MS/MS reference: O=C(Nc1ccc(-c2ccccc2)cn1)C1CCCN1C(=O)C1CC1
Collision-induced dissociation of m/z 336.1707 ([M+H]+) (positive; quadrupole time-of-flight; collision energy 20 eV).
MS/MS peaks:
70.065 / 10
138.092 / 100
166.087 / 47
268.145 / 2
318.161 / 8
336.172 / 59
CCS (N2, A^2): 185.8
